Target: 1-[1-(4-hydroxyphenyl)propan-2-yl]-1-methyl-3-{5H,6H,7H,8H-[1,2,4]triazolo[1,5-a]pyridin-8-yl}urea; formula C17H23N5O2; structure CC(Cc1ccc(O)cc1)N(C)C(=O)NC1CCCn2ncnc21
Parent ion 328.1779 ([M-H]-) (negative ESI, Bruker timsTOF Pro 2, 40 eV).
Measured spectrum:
- tall [> 30 %]: 106.0426 / 164.1078
- medium [5–30 %]: 133.0653 / 137.0824
- short [≤ 5 %]: 68.0254 / 73.0419 / 95.0366 / 194.1039
Collision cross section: 177.2
